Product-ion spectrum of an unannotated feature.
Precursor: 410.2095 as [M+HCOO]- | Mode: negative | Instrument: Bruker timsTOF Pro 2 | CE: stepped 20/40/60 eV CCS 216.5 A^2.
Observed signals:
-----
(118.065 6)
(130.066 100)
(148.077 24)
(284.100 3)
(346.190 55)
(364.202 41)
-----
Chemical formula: C22H27N3O2
Canonical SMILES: CC(NC(=O)NC1c2ccccc2CC1O)c1cccc(N2CCCC2)c1
